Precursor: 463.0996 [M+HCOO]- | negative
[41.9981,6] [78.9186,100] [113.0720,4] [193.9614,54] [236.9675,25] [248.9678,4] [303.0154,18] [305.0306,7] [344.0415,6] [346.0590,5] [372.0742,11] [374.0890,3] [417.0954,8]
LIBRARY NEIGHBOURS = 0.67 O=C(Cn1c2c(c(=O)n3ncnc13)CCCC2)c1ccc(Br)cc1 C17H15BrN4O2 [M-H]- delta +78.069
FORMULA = C19H23BrN4O2
FRAGMENTS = 236.9675 C9H6BrN2O-, 193.9614 C8H5BrN-, 78.9186 Br-
DIAGNOSTIC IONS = 78.9186 = bromide; 41.9981 = cyanate
SMILES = NC(=O)C1CCCN1C1CCN(C(=O)c2cc3c(Br)cccc3[nH]2)CC1
INSTRUMENT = Orbitrap ID-X
COLLISION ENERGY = NCE 60%
